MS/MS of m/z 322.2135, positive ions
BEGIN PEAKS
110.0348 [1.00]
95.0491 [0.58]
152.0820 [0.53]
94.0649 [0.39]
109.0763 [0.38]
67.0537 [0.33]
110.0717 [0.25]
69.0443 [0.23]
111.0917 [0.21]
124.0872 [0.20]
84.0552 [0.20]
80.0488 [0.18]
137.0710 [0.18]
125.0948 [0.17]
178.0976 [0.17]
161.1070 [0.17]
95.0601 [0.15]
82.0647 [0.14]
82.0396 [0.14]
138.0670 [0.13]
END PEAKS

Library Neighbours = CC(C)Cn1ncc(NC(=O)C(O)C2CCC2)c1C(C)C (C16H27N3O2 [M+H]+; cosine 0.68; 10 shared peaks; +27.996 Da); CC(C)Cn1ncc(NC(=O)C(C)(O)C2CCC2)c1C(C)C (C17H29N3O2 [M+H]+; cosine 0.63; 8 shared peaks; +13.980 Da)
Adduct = [M+H]+
Formula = C17H27N3O3
Smiles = CC(C)c1c(NC(=O)C2(C(=O)O)CCCC2)cnn1CC(C)C
Instrument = Bruker timsTOF Pro 2
Collision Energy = 60 eV
Ccs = 181.0
